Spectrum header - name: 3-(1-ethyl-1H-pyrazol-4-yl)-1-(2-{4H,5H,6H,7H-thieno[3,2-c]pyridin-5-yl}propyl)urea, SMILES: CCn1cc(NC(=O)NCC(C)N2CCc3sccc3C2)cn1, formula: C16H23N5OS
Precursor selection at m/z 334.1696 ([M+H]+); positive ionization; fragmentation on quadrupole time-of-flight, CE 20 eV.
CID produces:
87.0935|10.9, 112.0878|3.4, 195.1254|89.6, 196.1240|2.5, 197.1104|35.4, 197.1187|8.6, 223.0943|4.4, 223.1076|6.7, 224.1507|29.5, 224.1559|5.1,
334.1725|100.0
